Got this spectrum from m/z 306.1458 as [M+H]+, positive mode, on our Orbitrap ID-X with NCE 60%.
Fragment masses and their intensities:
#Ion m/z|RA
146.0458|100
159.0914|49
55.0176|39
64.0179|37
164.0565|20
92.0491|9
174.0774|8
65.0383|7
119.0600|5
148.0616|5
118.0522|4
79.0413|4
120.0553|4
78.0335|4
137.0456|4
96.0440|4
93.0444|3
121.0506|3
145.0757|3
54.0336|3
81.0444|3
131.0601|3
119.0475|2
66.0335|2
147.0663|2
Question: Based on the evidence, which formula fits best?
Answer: C16H15N7
Question: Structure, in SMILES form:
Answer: Cc1nc2ccccc2n1C1CN(c2ccc3nncn3n2)C1
